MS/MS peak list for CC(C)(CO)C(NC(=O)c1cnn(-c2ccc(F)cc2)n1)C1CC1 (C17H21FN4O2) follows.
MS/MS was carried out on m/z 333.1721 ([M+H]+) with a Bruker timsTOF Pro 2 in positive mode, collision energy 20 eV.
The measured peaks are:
ions = [(83.086,3,"C6H11+"),(109.102,34,"C8H13+"),(190.042,38,"C9H5FN3O+"),(207.068,100,"C9H8FN4O+"),(219.069,2,"C10H8FN4O+"),(303.163,4,"C16H20FN4O+"),(333.173,12,"C17H22FN4O2+")]
Collision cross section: 181.5
